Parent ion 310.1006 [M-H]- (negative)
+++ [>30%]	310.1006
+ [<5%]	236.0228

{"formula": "C19H18ClNO", "instrument": "Orbitrap ID-X", "collision_energy": "20% (normalized)"}
